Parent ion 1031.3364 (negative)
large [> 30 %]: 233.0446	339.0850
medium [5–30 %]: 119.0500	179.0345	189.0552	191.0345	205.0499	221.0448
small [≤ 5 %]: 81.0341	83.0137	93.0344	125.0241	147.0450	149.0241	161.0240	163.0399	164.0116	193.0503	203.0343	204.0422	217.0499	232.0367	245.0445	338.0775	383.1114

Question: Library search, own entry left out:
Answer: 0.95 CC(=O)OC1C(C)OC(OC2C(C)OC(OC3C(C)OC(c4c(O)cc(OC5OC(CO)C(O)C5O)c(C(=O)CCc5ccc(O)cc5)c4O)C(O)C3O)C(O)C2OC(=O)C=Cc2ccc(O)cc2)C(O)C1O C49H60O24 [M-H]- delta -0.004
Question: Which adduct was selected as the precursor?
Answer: [M-H]-
Question: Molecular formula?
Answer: C49H60O24
Question: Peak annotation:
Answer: 205.0499 C11H9O4-, 179.0345 C9H7O4-, 119.0500 C8H7O-
Question: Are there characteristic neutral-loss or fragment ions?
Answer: 163.0399 = coumarate
Question: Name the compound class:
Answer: Flavonoid glycosides
Question: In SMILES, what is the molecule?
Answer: CC(=O)OC1C(OC2C(C)OC(Oc3cc(O)c(C4OCC(O)C(O)C4OC4OC(C)C(O)C(O)C4O)c(O)c3C(=O)CCc3ccc(O)cc3)C(OC(=O)C=Cc3ccc(O)cc3)C2O)OC(C)C(O)C1O
Question: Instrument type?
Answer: Orbitrap ID-X, MSn scans merged into one pseudo-MS2
Question: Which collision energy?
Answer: NCE 20/30/40/60 merged
